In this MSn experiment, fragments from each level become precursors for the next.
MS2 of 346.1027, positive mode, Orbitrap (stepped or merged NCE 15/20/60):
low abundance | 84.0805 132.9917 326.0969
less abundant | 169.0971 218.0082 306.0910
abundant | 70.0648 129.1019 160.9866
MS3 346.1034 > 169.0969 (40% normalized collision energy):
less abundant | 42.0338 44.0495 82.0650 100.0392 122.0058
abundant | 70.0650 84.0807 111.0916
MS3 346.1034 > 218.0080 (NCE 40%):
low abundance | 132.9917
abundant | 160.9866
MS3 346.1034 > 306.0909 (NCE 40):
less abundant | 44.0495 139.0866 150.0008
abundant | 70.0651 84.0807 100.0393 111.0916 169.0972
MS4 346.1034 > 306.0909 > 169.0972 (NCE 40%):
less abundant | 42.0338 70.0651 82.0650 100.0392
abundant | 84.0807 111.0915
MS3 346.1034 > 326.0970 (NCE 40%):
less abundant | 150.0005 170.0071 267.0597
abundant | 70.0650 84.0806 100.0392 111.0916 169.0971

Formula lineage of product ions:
C14H18F2N3O3S+ -(C6H5F2NOS)-> C8H13N2O2+
C14H18F2N3O3S+ -(C6H12N2O)-> C8H6F2NO2S+
C14H18F2N3O3S+ -(F2H2)-> C14H16N3O3S+ -(C6H3NOS)-> C8H13N2O2+
C14H18F2N3O3S+ -(FH)-> C14H17FN3O3S+
{"adduct": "[M+H]+", "formula": "C14H17F2N3O3S", "smiles": "C(F)(F)c1sccc1C(=O)NCC(=O)N1CCCC1C(=O)NC"}
